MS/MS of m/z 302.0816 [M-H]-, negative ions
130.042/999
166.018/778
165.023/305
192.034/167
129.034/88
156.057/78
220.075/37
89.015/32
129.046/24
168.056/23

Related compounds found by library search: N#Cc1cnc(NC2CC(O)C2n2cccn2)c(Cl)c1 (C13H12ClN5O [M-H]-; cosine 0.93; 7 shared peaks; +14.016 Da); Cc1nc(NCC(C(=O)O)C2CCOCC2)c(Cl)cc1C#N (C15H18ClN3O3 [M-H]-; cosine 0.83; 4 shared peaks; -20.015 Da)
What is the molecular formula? C14H14ClN5O
What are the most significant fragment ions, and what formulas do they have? 220.075 C13H8N4-; 192.034 C9H7ClN3-; 166.018 C7H5ClN3-; 165.023 C8H6ClN2-; 156.057 C9H6N3-; 130.042 C7H4N3-; 89.015 C5HN2-
Suggested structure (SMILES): Cc1nc(NC2CC(O)C2n2cccn2)c(Cl)cc1C#N
Identify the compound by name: 5-chloro-6-{[(1S,2R,3R)-3-hydroxy-2-(1H-pyrazol-1-yl)cyclobutyl]amino}-2-methylpyridine-3-carbonitrile
Instrument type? Bruker timsTOF Pro 2
CE: 40 eV
CCS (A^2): 167.7
